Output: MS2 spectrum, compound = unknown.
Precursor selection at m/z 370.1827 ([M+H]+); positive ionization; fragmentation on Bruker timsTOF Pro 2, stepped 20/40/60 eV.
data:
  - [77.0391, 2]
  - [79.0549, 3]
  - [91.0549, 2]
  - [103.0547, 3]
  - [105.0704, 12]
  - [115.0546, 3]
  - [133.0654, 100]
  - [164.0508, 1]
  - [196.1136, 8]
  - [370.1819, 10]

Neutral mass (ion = [M+H]+): 370.1827 - 1.0073 = 369.1754 Da.
Taking C22H24FNO3 from the 56 candidates at 10 ppm (+3.8 ppm error, RDBE 11).
Sub-formulas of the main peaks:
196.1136 C11H15FNO+, loss of C11H10O2
133.0654 C9H9O+, loss of C13H16FNO2
115.0546 C9H7+, loss of C13H18FNO3
105.0704 C8H9+, loss of C14H16FNO3
Matched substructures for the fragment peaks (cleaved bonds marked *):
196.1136 *N(c1cccc(F)c1)C1CCOCC1
133.0654 *C1OCCc2ccccc21
105.0704 *CCc1ccccc1*
Verdict: O=C(CC1OCCc2ccccc21)N(c1cccc(F)c1)C1CCOCC1 (formula C22H24FNO3).
The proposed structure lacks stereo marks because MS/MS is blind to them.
